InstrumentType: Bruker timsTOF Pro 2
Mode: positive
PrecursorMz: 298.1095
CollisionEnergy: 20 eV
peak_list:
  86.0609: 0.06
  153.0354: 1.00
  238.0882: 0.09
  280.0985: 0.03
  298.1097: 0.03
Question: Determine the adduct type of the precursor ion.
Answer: [M+H]+
Question: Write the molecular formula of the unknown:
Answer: C14H16FNO5
Question: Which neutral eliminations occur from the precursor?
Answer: C2H4O2 (acetic acid) to 238.0882
Question: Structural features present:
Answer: carboxylic acid; amide; methoxy; benzene ring; morpholine; aryl fluoride
Question: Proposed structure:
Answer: COc1cc(C(=O)N2CCOCC2CC(=O)O)ccc1F
